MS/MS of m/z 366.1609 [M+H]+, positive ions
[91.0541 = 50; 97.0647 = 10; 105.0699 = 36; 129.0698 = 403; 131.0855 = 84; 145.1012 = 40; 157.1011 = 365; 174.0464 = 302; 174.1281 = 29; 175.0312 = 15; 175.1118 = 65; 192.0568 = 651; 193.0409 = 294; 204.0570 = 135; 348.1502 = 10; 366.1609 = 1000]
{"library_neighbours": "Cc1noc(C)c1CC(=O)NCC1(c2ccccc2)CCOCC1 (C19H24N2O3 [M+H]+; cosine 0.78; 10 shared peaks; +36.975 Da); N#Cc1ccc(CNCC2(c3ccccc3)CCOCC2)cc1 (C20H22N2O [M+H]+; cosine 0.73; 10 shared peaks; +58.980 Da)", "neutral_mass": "365.1540", "formula": "C21H20FN3O2", "fragments": "204.0570 C10H7FN3O+, 192.0568 C9H7FN3O+, 174.0464 C9H5FN3+, 157.1011 C12H13+, 129.0698 C10H9+", "groups": "amide, benzene ring, aryl fluoride", "smiles": "O=C(NCC1(c2ccccc2)CCOCC1)c1cc(F)cc2nccnc12", "instrument": "Orbitrap ID-X", "collision_energy": "NCE 20"}
